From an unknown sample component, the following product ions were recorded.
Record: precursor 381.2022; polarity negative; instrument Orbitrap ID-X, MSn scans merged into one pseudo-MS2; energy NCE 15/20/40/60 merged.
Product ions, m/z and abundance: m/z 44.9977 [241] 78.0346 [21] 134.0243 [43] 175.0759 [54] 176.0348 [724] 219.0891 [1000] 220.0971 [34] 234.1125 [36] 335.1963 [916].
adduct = [M+HCOO]-
neutral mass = 336.2049
fragments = 335.1963 C18H27N2O4-, 234.1125 C13H16NO3-, 220.0971 C12H14NO3-, 176.0348 C9H6NO3-, 175.0759 C11H11O2-
formula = C18H28N2O4
rdbe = 6
smiles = CCCC(=O)Nc1ccc(OCC(O)CNC(C)C)c(C(C)=O)c1
name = acebutolol
